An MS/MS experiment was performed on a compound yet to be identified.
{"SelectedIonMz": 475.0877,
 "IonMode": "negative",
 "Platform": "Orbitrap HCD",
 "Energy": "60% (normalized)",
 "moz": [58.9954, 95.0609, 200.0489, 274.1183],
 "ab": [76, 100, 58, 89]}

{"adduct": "[M+Cl]-", "formula": "C18H24N4O5S2", "smiles": "CCn1cc(C(=O)Nc2cc(OC)cc(OC)c2)c(S(=O)(=O)N2CCSCC2)n1", "name": "N-(3,5-DIMETHOXYPHENYL)-1-ETHYL-3-(THIOMORPHOLINE-4-SULFONYL)-1H-PYRAZOLE-4-CARBOXAMIDE"}
